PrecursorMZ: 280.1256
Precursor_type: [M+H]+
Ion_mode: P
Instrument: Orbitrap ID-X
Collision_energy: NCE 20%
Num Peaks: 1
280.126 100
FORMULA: C14H15F2N3O
